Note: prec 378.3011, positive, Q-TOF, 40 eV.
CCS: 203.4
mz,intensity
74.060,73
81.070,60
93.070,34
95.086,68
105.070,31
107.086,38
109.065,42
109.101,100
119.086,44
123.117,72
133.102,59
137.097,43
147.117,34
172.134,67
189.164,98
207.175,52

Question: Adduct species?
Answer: [M+H]+
Question: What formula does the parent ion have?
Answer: C23H40NO3+
Question: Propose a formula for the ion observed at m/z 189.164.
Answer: C14H21+
Question: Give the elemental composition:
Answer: C23H39NO3
Question: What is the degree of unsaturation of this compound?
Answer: 5
Question: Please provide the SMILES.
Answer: CCC(C)(C)C1CCC2(CC1)CC2C(=O)N1CCOC2(CCOCC2)CC1
